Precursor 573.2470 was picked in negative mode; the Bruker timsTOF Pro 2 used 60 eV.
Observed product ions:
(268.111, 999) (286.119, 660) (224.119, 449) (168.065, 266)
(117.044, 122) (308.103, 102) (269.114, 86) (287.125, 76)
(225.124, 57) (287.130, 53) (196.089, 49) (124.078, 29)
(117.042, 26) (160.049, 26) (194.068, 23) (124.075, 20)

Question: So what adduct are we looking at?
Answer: [2M-H]-
Question: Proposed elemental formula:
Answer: C15H17N3O3
Question: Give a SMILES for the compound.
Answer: O=C(NC1CCC(C(=O)O)CC1)c1cc2cccnc2[nH]1
Question: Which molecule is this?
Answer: 4-{1H-pyrrolo[2,3-b]pyridine-2-amido}cyclohexane-1-carboxylic acid
